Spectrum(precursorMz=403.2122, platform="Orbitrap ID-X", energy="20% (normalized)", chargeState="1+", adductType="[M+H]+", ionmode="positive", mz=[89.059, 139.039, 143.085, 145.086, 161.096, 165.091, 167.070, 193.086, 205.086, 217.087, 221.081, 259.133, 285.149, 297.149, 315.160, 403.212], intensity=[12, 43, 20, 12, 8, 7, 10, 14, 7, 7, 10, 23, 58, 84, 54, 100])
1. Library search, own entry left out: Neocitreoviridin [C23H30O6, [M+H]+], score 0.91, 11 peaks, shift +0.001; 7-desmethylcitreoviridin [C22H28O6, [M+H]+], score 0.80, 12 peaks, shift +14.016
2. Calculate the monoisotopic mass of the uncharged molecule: 402.2042
3. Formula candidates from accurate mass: C16H36ClFN4S2 (-1.2 ppm), C23H30O6 (+1.7 ppm), C15H34N2O8S (+3.3 ppm), C17H31N4O5P (+4.3 ppm), C20H35Cl2F3 (-4.6 ppm); 48 CHNOPSFCl formulas within 5 ppm
4. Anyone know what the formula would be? C23H30O6
5. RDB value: 9
6. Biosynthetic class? Polyketides > Linear polyketides
7. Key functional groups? alcohol; methoxy
8. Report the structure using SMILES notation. COc1cc(C=CC=CC=CC(C)=CC2(C)OC(C)C(C)(O)C2O)oc(=O)c1C
